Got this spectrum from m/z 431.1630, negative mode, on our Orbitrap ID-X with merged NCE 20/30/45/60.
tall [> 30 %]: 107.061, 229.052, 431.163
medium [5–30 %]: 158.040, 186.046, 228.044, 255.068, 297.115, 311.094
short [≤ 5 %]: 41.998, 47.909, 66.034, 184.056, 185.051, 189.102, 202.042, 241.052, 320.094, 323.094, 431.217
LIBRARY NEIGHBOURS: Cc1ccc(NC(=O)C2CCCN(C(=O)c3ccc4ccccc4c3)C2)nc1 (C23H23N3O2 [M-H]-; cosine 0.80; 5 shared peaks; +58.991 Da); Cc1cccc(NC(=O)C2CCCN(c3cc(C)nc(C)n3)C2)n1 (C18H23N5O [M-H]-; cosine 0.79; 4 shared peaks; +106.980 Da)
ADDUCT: [M-H]-
FORMULA: C23H21FN6O2
FRAGMENTS: 186.046 C10H5FN3-, 107.061 C6H7N2-, 66.034 C4H4N-
SMILES: Cc1cccc(NC(=O)C2CCCN(c3ncnc4onc(-c5ccc(F)cc5)c34)C2)n1
